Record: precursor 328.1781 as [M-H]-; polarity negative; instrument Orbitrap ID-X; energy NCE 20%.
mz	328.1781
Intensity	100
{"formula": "C17H23N5O2", "smiles": "COCC1(C)CCN(C(=O)Nc2ccc(-n3cccn3)nc2)CC1", "name": "4-(methoxymethyl)-4-methyl-N-[6-(1H-pyrazol-1-yl)pyridin-3-yl]piperidine-1-carboxamide"}
